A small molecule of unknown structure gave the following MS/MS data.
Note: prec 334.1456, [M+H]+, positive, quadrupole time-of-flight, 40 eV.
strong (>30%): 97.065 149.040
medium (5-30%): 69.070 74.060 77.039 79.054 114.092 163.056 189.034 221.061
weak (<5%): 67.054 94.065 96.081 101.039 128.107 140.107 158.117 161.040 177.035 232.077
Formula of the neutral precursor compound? C18H20FNO4. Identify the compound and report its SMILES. C1COCC2(C1)CN(C(=O)Cc1coc3cc(F)ccc13)CCO2. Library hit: 1-{1,8-dioxa-4-azaspiro[5.5]undecan-4-yl}-2-(6-fluoro-1-benzofuran-3-yl)ethan-1-one.
